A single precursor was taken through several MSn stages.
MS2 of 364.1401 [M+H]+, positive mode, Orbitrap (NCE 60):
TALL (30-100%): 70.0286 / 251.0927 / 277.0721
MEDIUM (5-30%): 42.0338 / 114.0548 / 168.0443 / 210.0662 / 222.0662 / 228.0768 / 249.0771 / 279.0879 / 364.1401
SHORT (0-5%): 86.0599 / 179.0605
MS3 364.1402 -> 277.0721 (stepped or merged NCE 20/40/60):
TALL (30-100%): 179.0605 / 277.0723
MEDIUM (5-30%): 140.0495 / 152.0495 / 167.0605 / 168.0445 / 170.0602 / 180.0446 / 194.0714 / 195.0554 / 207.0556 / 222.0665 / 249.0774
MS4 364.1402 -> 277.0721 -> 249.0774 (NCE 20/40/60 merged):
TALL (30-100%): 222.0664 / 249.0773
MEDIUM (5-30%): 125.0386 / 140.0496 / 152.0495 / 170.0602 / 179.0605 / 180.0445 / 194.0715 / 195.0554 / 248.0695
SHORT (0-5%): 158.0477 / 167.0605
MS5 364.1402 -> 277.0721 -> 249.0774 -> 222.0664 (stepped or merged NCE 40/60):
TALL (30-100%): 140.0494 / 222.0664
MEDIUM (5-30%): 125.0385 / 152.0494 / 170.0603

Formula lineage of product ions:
C19H18N5O3+ -(C4H9NO)-> C15H9N4O2+ -(CO)-> C14H9N4O+ -(CHN)-> C13H8N3O+
Q: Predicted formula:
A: C19H17N5O3
Q: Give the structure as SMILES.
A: Nc1nc2cc(-c3ccc4ncc(C(=O)N5CCOCC5)n4c3)ccc2o1
Q: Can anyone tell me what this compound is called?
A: Serabelisib
